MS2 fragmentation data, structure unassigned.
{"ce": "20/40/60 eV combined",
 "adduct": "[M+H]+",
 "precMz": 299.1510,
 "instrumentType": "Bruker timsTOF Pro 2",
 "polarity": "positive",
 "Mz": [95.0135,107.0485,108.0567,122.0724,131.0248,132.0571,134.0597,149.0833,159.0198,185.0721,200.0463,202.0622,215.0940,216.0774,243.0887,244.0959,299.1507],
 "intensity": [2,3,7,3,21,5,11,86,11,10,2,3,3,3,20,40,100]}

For [M+H]+ the neutral molecule weighs 299.1510 - 1.0073 = 298.1437.
How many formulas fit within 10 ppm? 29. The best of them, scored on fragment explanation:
C9H18N10S +0.2 ppm, 84%
C16H18N4O2 +2.5 ppm, 100%
C11H19ClN8 +5.4 ppm, 99%
C9H15FN10O +7.7 ppm, 94%
NOTE: C16H18N4O2 and C11H19ClN8 tie on coverage -> reporting C16H18N4O2 (+2.5 ppm, RDBE 10)
Peak-by-peak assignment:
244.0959 C12H12N4O2+, loss of C4H7
243.0887 C12H11N4O2+, loss of C4H8
215.0940 C11H11N4O+, loss of C5H8O
185.0721 C11H9N2O+, loss of C5H10N2O
159.0198 C8H3N2O2+, loss of C8H16N2
149.0833 C7H9N4+, loss of C9H10O2
132.0571 C7H6N3+, loss of C9H13NO2
131.0248 C7H3N2O+, loss of C9H16N2O
108.0567 C5H6N3+, loss of C11H13NO2
Conclusion: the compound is N#Cc1nc(-c2ccco2)oc1N1CCN(CC(=C)C)CC1, formula C16H18N4O2.
